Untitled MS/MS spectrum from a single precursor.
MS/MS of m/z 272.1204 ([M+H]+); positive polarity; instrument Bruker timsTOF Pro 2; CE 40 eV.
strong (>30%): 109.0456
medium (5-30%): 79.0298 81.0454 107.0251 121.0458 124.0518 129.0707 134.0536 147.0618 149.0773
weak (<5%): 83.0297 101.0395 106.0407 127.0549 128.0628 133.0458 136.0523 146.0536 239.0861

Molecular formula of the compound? C15H14FN3O. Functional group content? amide, benzene ring, aryl fluoride. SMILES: O=C(NCC1(c2ccc(F)cc2)CC1)c1cnccn1. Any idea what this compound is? N-{[1-(4-fluorophenyl)cyclopropyl]methyl}pyrazine-2-carboxamide.
